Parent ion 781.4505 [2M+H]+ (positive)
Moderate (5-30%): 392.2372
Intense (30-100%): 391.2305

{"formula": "C21H28F2N4O", "instrument": "Bruker timsTOF Pro 2", "collision_energy": "20 eV", "ccs": "289.8"}
